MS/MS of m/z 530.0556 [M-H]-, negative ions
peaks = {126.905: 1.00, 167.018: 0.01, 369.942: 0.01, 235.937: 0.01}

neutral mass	531.0631
formula	C21H21F3IN3O2
precursor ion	C21H20F3IN3O2-
fragments	126.905 I-
class	Benzene and substituted derivatives / Benzoic acids and derivatives
smiles	O=C(c1ccc(F)c(F)c1Nc1ccc(I)cc1F)N1CC(O)(C2CCCCN2)C1
name	Cobimetinib
instrument	Orbitrap ID-X
collision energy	60% (normalized)
